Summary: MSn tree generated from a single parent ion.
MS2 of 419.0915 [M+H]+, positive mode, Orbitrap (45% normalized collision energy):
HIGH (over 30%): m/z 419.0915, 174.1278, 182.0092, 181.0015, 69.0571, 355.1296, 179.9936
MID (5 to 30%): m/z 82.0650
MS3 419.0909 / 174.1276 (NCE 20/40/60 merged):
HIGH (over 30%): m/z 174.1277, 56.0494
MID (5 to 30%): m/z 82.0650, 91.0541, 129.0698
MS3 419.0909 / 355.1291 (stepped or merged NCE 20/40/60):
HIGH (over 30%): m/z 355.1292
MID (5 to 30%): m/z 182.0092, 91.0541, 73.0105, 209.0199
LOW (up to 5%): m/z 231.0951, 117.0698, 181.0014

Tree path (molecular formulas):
C20H23N2O2S3+, minus C8H7NO2S3 gives C12H16N+
{"formula": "C20H22N2O2S3", "smiles": "Cc1csc(-c2csc(S(=O)(=O)N3CCC(Cc4ccccc4)CC3)c2)n1", "name": "4-BENZYL-1-{[4-(4-METHYL-1,3-THIAZOL-2-YL)THIOPHEN-2-YL]SULFONYL}PIPERIDINE"}
